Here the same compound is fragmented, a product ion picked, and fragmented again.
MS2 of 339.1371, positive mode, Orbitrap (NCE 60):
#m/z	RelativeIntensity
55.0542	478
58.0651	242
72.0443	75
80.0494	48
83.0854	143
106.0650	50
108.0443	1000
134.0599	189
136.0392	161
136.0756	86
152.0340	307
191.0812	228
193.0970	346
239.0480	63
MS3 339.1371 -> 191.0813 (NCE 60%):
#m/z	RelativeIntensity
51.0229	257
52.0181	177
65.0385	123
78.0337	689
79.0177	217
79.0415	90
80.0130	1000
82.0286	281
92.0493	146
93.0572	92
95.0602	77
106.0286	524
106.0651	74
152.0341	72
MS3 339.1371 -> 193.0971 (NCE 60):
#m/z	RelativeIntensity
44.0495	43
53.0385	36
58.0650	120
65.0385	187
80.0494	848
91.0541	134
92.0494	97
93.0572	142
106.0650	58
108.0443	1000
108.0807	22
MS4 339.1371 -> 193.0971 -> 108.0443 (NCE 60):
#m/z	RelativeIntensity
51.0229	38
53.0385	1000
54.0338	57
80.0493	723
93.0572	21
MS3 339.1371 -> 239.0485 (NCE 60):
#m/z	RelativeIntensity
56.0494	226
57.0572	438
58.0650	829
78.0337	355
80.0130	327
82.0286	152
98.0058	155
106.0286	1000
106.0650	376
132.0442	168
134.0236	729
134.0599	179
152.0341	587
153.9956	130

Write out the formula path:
C16H23N2O4S+ -(C6H12O2S)-> C10H11N2O2+
C16H23N2O4S+ -(C6H10O2S)-> C10H13N2O2+ -(C4H7NO)-> C6H6NO+
C16H23N2O4S+ -(C6H12O)-> C10H11N2O3S+
1. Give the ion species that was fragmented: [M+H]+
2. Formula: C16H22N2O4S
3. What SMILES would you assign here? C1COc2ccc(NS(=O)(=O)C3CCCCC3)cc2C(=O)N1C
